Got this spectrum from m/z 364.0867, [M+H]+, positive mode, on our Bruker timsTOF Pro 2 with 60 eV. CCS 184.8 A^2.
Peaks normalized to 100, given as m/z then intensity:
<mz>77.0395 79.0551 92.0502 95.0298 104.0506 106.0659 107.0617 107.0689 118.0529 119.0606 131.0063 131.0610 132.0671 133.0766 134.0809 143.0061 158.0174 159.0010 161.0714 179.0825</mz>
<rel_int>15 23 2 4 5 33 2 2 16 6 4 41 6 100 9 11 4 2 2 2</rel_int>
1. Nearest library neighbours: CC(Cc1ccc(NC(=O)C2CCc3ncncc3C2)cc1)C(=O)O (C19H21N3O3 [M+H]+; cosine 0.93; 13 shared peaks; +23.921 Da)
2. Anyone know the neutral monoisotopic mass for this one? 363.0786
3. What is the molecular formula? C17H15ClFN3O3
4. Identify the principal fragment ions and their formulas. 158.0174 C7H6ClFN+, 143.0061 C7H5ClF+, 133.0766 C8H9N2+, 131.0063 C6H5ClF+, 119.0606 C7H7N2+, 118.0529 C7H6N2+, 95.0298 C6H4F+
5. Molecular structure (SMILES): C(NC(=O)C1CCc2ncncc2C1)(C(=O)O)c1ccc(Cl)c(F)c1
